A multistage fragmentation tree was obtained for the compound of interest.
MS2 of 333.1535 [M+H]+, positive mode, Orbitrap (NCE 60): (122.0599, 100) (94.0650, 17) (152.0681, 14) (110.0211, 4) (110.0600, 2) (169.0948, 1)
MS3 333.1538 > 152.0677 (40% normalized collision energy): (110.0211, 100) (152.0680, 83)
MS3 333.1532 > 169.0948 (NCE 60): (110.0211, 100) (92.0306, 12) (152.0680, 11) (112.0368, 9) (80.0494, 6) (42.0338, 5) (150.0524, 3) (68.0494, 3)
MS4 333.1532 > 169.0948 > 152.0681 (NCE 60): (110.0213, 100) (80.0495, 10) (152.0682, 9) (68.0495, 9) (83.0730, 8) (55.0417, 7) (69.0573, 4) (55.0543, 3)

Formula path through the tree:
C14H20F3N4O2+ -(C8H11N3O2)-> C6H9F3N+
C14H20F3N4O2+ -(C8H8N2O2)-> C6H12F3N2+ -(H3N)-> C6H9F3N+
Formula	C14H19F3N4O2
Smiles	Cc1c[nH]c(=O)c(CNC(=O)NC2CCN(CC(F)(F)F)C2)c1
